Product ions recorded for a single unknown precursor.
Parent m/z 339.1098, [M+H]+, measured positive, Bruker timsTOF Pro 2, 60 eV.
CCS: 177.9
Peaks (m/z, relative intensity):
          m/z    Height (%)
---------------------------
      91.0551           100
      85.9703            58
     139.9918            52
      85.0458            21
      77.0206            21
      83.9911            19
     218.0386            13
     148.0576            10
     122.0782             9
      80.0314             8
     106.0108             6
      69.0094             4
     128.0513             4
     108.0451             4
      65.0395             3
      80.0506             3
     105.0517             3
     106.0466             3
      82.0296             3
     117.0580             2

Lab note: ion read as [M+H]+, so M = 339.1098 - 1.0073 = 338.1025 Da.
Within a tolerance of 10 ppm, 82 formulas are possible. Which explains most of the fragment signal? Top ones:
C13H21F2N2O2PS -1.2 ppm, 100%
C14H21ClF2N2OS -1.8 ppm, 100%
C15H16F2N4OS +3.7 ppm, 100%
Equal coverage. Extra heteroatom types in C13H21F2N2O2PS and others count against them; C15H16F2N4OS stands (+3.7 ppm, RDBE 9).
Fragment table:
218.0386 C10H8N3OS+, loss of C5H9F2N
148.0576 C6H8F2NO+, loss of C9H9N3S
139.9918 C4H2N3OS+, loss of C11H15F2N
122.0782 C5H10F2N+, loss of C10H7N3OS
85.0458 C5H6F+, loss of C10H11FN4OS
80.0314 C2H4F2N+, loss of C13H13N3OS
77.0206 C3H3F2+, loss of C12H14N4OS
Which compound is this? (2S)-N-(5-benzyl-1,3,4-thiadiazol-2-yl)-2-(difluoromethyl)pyrrolidine-1-carboxamide, C15H16F2N4OS, SMILES C(F)(F)C1CCCN1C(=O)Nc1nnc(Cc2ccccc2)s1.
